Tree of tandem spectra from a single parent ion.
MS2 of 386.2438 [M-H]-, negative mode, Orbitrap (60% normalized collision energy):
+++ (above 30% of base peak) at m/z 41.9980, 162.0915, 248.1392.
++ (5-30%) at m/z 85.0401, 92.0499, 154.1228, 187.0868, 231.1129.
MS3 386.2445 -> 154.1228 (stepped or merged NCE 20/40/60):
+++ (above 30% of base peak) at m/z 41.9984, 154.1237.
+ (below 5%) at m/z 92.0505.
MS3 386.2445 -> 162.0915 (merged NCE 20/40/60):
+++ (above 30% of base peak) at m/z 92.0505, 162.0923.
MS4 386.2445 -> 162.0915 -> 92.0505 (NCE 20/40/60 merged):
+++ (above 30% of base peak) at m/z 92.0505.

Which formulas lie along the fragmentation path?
C22H32N3O3- -(C13H16N2O2)-> C9H16NO-
C22H32N3O3- -(C12H20N2O2)-> C10H12NO- -(C4H6O)-> C6H6N-
Identify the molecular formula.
C22H33N3O3
Putative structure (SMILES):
CC(C)C(=O)Nc1ccc(C(=O)NCCNC(=O)CCC2CCCCC2)cc1
